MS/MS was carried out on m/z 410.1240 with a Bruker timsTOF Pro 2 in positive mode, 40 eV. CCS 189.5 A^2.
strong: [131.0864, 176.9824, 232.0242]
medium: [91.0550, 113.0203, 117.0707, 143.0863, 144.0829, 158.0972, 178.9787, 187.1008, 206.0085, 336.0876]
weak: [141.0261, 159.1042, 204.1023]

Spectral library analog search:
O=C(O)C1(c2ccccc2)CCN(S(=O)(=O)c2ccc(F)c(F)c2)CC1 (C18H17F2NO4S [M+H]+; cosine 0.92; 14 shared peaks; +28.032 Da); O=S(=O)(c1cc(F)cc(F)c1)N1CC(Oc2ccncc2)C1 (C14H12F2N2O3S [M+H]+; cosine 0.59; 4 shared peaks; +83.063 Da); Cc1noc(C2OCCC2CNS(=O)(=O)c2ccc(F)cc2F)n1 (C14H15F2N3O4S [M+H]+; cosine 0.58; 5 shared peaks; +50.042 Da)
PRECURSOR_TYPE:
[M+H]+
Formula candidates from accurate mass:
C14H20F5NO7 (+1.8 ppm), C20H21F2NO4S (+1.9 ppm), C12H20FN7O6S (-3.1 ppm), C13H24ClF3N3O4P (+5.4 ppm); 172 CHNOPSFCl formulas within 10 ppm
Formula:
C20H21F2NO4S
Note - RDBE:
10
Structure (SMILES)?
CCOC(=O)C1(c2ccccc2)CCN(S(=O)(=O)c2ccc(F)c(F)c2)CC1
Any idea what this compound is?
ethyl 1-(3,4-difluorobenzenesulfonyl)-4-phenylpiperidine-4-carboxylate
